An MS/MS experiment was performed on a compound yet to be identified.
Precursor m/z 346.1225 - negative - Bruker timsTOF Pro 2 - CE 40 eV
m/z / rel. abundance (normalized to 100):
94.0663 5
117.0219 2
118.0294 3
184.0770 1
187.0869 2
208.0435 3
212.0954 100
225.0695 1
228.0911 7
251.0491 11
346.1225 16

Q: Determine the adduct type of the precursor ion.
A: [M-H]-
Q: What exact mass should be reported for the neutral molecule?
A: 347.1304
Q: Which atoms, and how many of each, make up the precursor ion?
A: C17H20N3O3S-
Q: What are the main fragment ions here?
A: 251.0491 C11H11N2O3S-, 212.0954 C13H12N2O-, 208.0435 C10H10NO2S-, 94.0663 C6H8N-
Q: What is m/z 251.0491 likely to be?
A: C11H11N2O3S-
Q: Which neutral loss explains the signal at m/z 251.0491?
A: C6H9N
Q: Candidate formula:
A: C17H21N3O3S
Q: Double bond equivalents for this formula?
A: 9
Q: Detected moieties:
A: amide, sulfonamide, benzene ring
Q: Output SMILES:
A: Cc1ccc(C(=O)Nc2ccc(S(=O)(=O)NCC3CC3)cc2)n1C
Q: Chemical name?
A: N-{4-[(cyclopropylmethyl)sulfamoyl]phenyl}-1,5-dimethyl-1H-pyrrole-2-carboxamide
